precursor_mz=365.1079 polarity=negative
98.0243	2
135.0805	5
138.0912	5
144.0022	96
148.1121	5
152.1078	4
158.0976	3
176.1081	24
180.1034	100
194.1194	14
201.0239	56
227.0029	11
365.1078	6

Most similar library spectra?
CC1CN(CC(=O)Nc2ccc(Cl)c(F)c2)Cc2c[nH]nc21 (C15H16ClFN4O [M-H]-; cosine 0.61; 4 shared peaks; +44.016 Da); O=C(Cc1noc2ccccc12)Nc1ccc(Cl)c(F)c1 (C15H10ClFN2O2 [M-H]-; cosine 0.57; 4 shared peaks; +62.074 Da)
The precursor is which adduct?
[M-H]-
Which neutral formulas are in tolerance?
C19H24ClO3P (0.0 ppm), C18H20ClFN2O3 (+1.4 ppm), C22H14N4O2 (+9.6 ppm), C8H15F5N8O3 (-9.7 ppm); 122 CHNOPSFCl formulas within 10 ppm
Best-fit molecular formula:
C18H20ClFN2O3
What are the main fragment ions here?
227.0029 C9H5ClFN2O2-, 201.0239 C8H7ClFN2O-, 180.1034 C10H14NO2-, 176.1081 C11H14NO-, 144.0022 C6H4ClFN-
Record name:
N-(3-chloro-4-fluorophenyl)-2-{2,4-dioxo-3-azaspiro[5.5]undecan-3-yl}acetamide
Report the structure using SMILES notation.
C1C(=O)N(CC(=O)Nc2ccc(F)c(Cl)c2)C(=O)CC12CCCCC2
MS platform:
Bruker timsTOF Pro 2
CE:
40 eV
CCS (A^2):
186.2
